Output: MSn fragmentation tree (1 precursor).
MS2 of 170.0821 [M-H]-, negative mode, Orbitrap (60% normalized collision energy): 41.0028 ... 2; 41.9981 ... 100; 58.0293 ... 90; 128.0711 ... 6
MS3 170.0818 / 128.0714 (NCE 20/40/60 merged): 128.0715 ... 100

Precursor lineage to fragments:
C8H12NO3-, minus C2H2O gives C6H10NO2-
Neutral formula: C8H13NO3. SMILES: CC(=O)N1CCC(C)(C(=O)O)C1.
